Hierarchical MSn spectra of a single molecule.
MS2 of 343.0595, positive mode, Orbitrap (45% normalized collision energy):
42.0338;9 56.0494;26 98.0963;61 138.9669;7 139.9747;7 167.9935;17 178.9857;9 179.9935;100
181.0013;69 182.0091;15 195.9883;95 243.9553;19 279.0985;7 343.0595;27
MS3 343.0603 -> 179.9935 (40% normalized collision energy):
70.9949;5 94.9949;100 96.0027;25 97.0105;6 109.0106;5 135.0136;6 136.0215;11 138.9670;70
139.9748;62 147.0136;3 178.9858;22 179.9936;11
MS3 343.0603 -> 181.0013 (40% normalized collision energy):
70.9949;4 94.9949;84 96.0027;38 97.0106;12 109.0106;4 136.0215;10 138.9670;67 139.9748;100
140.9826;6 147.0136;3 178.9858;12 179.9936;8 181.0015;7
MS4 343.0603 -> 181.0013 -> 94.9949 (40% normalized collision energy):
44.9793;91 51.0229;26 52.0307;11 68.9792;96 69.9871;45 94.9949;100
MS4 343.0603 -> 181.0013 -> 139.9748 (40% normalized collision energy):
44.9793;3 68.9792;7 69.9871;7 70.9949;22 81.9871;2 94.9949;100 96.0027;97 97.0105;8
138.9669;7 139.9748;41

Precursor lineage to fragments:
C14H19N2O2S3+ -(C6H13NO2S)-> C8H6NS2+
C14H19N2O2S3+ -(C6H12NO2S)-> C8H7NS2+ -(C2H3N)-> C6H4S2+
1. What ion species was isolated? [M+H]+
2. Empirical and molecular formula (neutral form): C14H18N2O2S3
3. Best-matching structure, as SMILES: Cc1nc(-c2ccc(S(=O)(=O)N3CCC(C)CC3)s2)cs1
